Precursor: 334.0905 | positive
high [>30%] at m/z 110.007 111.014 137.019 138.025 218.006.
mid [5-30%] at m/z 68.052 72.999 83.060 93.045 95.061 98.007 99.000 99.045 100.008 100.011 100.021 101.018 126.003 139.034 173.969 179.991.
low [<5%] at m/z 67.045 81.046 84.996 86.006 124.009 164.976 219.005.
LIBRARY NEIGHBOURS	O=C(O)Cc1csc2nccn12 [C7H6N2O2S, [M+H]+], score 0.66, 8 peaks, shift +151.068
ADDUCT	[M+H]+
FORMULA	C12H19N3O4S2
FRAGMENTS	218.006 C6H8N3O2S2+; 138.025 C6H6N2S+; 101.018 C3H5N2S+
SMILES	COC1CC1C(=O)Nc1ncc(S(=O)(=O)NC(C)(C)C)s1
INSTRUMENT	Bruker timsTOF Pro 2
COLLISION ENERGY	60 eV
CCS	256.9
